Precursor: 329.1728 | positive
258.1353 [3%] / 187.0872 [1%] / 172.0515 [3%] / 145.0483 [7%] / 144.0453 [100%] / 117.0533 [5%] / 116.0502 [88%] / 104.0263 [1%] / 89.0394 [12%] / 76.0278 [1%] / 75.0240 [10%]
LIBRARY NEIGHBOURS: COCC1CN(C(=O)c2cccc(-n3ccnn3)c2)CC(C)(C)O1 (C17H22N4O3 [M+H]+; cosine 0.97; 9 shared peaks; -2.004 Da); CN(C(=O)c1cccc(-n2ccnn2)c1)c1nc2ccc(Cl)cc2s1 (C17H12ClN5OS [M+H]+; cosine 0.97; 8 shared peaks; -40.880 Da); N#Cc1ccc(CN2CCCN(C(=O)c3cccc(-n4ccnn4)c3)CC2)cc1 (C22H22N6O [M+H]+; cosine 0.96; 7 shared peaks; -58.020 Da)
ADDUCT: [M+H]+
NEUTRAL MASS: 328.1648
CANDIDATE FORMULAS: C16H20N6O2 (+2.3 ppm), C13H26F2N2O3S (+7.0 ppm), C9H25N6O5P (+9.5 ppm); 46 CHNOPSFCl formulas within 10 ppm
FORMULA: C16H20N6O2
FRAGMENTS: 172.0515 C9H6N3O+, 144.0453 C9H6NO+, 116.0502 C8H6N+, 89.0394 C7H5+, 75.0240 C6H3+
SMILES: CCNC(=O)N1CCN(C(=O)c2cccc(-n3ccnn3)c2)CC1
INSTRUMENT: Bruker timsTOF Pro 2
COLLISION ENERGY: 40 eV
CCS: 169.5
